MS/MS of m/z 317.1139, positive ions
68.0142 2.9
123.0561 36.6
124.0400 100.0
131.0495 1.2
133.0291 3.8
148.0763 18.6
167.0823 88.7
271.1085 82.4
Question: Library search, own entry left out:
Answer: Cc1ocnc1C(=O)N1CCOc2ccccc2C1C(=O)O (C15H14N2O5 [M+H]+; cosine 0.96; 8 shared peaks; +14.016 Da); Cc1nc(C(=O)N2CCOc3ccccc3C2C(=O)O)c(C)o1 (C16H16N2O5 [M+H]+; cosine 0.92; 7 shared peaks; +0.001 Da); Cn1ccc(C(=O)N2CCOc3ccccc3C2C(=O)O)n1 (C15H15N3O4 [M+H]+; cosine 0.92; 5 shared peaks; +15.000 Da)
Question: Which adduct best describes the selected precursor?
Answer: [M+H]+
Question: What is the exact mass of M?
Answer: 316.1059
Question: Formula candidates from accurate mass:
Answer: C11H19F3N2O3S (-0.7 ppm), C16H16N2O5 (+2.2 ppm), C8H19Cl2FN8 (-8.7 ppm); 59 CHNOPSFCl formulas within 10 ppm
Question: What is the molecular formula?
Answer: C16H16N2O5
Question: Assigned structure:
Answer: c1(C(=O)N2CCOc3ccccc3C2C(=O)O)ncoc1CC
Question: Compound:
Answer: 4-(5-ethyl-1,3-oxazole-4-carbonyl)-2,3,4,5-tetrahydro-1,4-benzoxazepine-5-carboxylic acid
Question: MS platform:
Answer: Bruker timsTOF Pro 2
Question: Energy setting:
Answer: 20/40/60 eV combined
Question: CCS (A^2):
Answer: 167.7
